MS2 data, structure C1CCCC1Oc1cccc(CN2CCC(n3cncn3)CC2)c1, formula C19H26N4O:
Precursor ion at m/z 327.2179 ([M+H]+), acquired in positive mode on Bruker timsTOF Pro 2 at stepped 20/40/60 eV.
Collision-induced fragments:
high: m/z 107.0500 [C7H7O+]; 175.1125 [C12H15O+]; 327.2185 [C19H27N4O+]
mid: m/z 77.0390 [C6H5+]; 79.0546 [C6H7+]; 244.1447; 258.1856 [C17H24NO+]
